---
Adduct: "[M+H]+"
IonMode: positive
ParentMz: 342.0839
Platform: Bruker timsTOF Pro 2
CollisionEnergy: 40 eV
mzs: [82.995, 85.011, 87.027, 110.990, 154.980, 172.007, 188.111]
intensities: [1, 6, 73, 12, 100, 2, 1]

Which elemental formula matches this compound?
C15H19NO4S2
Q: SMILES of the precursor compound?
O=C(O)c1ccc(C(=O)N(CC2CCCO2)C2CCSC2)s1
What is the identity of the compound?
5-{[(oxolan-2-yl)methyl](thiolan-3-yl)carbamoyl}thiophene-2-carboxylic acid
